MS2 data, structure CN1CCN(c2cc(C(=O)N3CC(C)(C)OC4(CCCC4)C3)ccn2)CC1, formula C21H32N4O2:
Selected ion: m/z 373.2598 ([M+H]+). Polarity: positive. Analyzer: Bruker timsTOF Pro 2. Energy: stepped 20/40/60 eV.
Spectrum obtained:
mz:119.061 int:2.2
mz:120.069 int:9.6
mz:121.076 int:13.8
mz:149.071 int:13.3
mz:176.083 int:4.4
mz:204.114 int:4.3
mz:218.130 int:5.6
mz:316.203 int:88.2
mz:342.219 int:4.3
mz:355.250 int:3.8
mz:373.261 int:100.0
Ion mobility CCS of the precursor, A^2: 201.5
